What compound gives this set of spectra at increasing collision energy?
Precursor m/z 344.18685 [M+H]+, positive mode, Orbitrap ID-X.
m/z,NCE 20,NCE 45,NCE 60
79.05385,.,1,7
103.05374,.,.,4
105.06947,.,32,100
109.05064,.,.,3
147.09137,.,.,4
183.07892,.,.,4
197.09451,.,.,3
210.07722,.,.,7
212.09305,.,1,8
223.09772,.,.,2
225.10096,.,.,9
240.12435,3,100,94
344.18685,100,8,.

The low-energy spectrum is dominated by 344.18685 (C21H22N5+), the high-energy spectrum by 105.06947 (C8H9+).
Main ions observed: 240.12435 C13H14N5+, 105.06947 C8H9+. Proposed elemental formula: C21H21N5. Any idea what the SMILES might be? CCc1ccc(Nc2ncnc3c2cnn3Cc2ccc(C)cc2)cc1. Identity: N-(4-ethylphenyl)-1-(4-methylbenzyl)-1H-pyrazolo[3,4-d]pyrimidin-4-amine.
